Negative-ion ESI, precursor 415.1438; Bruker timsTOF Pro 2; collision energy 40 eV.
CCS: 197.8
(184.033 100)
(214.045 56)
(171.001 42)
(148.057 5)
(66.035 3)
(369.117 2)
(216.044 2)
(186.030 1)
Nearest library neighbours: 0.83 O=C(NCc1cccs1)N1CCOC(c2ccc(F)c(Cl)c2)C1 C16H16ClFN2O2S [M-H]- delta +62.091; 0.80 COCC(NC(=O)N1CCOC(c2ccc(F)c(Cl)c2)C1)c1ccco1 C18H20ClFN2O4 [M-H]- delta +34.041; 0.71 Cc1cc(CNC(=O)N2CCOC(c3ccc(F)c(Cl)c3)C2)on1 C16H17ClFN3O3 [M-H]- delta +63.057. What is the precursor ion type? [M+HCOO]-. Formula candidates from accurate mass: C18H24ClFN2O3 (-0.9 ppm), C16H28F2O3S2 (+2.2 ppm), C15H23F4N2O2P (+6.1 ppm), C18H27ClN2O2S (-7.0 ppm), C14H28ClFN4S2 (+7.6 ppm); 87 CHNOPSFCl formulas within 10 ppm. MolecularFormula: C18H24ClFN2O3. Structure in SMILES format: CCC(NC(=O)N1CCOC(c2ccc(F)c(Cl)c2)C1)C1CCCO1.
